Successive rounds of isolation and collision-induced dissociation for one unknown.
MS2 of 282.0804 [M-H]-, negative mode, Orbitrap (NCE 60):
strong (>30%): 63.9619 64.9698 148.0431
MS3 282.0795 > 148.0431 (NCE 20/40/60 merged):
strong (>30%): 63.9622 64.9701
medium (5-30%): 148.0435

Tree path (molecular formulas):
C13H16NO4S- -(C8H6O2)-> C5H10NO2S-
What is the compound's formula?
C13H17NO4S
In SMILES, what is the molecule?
Cc1ccc(C(=O)O)cc1S(=O)(=O)N1CCCCC1
